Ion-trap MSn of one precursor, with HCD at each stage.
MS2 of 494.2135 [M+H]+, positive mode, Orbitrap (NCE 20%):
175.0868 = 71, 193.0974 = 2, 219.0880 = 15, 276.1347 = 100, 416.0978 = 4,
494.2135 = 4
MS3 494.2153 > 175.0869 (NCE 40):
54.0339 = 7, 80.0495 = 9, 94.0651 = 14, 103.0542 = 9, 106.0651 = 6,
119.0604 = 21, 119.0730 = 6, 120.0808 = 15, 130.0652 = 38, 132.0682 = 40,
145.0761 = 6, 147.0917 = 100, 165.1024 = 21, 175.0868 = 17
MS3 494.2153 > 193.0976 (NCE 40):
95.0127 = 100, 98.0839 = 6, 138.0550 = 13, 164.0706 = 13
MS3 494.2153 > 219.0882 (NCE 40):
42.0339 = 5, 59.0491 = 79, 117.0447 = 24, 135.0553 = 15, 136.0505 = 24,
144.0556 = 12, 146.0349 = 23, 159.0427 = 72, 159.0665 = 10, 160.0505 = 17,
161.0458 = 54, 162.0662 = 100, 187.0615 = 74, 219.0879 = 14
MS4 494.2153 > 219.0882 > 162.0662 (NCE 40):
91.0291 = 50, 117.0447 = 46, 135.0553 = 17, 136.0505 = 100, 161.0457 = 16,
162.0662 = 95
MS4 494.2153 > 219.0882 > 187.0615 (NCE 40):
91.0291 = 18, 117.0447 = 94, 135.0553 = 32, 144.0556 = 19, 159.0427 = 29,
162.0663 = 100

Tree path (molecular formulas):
C24H28N7O5+ -(C14H17N5O4)-> C10H11N2O+
C24H28N7O5+ -(C14H15N5O3)-> C10H13N2O2+
C24H28N7O5+ -(C14H17N3O3)-> C10H11N4O2+ -(C2H3NO)-> C8H8N3O+
C24H28N7O5+ -(C14H17N3O3)-> C10H11N4O2+ -(CH4O)-> C9H7N4O+
1. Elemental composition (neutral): C24H27N7O5
2. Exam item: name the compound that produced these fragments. FGFR4-IN-1
3. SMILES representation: COCCNc1cc(NC(=O)N2CCCc3cc(CN4CCOCC4=O)c(C=O)nc32)ncc1C#N
